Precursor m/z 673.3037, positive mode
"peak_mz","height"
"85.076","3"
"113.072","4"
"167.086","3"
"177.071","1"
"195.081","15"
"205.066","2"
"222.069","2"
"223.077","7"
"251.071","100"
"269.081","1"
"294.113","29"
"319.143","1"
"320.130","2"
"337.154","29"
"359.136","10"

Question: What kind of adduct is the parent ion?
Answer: [2M+H]+
Question: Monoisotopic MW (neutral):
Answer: 336.1474
Question: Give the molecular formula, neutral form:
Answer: C20H20N2O3
Question: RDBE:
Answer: 12
Question: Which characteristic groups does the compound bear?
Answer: amide, methoxy, secondary amine, benzene ring, piperazine, furan
Question: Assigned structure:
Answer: COc1ccccc1-c1cccc2cc(C(=O)N3CCNCC3)oc12
Question: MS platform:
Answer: Bruker timsTOF Pro 2
Question: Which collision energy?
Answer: 60 eV
Question: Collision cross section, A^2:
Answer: 254.6
